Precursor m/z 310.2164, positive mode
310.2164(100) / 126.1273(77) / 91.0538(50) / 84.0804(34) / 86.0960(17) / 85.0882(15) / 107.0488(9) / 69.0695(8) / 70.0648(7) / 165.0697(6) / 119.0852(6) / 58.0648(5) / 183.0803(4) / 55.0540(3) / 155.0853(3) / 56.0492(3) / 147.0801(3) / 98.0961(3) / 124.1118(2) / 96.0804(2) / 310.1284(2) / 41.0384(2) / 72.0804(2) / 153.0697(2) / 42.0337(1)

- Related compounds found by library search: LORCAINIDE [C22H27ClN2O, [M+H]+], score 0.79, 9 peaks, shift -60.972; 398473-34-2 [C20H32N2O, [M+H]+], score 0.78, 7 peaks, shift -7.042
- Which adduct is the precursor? [M+H]+
- Neutral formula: C21H27NO
- Class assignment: Benzenoids > Benzene and substituted derivatives > Diphenylmethanes
- Write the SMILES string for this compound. CC(COc1ccccc1Cc1ccccc1)N1CCCCC1
- Compound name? Benproperine
- Instrument: Orbitrap ID-X
- CE: NCE 20/45/60 merged
